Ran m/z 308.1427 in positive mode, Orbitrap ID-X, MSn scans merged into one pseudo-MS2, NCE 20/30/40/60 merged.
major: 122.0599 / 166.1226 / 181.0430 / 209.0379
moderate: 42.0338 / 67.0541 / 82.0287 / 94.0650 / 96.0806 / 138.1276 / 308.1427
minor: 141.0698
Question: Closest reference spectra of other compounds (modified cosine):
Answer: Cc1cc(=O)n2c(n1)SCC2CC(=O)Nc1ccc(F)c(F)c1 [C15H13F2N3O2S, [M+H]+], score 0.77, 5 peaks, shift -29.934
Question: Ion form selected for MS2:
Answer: [M+H]+
Question: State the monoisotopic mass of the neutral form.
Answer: 307.1354
Question: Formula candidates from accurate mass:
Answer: C15H21N3O2S (-0.1 ppm), C10H22ClN7S (+2.7 ppm), C10H21F4N3OS (+4.2 ppm); 15 CHNOPSFCl formulas within 5 ppm
Question: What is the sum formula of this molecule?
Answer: C15H21N3O2S
Question: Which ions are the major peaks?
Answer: 209.0379 C9H9N2O2S+; 181.0430 C8H9N2OS+; 166.1226 C10H16NO+; 138.1276 C9H16N+; 122.0599 C7H8NO+
Question: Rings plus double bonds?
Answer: 7
Question: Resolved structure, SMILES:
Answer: Cc1cnc2n(c1=O)C(CC(=O)N1CCC(C)CC1)CS2
